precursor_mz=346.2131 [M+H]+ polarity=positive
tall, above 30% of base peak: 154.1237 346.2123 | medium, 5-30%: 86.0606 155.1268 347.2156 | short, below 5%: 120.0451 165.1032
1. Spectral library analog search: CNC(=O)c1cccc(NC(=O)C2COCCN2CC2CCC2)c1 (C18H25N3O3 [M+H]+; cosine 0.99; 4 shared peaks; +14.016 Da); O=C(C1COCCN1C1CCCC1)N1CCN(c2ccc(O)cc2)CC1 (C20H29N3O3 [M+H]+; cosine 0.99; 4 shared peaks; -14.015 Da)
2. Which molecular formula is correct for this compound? C19H27N3O3
3. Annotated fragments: 154.1237 C9H16NO+, 86.0606 C4H8NO+
4. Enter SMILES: C1OCCN(CC2CCC2)C1C(=O)Nc1ccc(C(=O)NCC)cc1
5. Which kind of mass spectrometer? Bruker timsTOF Pro 2
6. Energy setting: stepped 20/40/60 eV
7. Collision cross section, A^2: 194.3
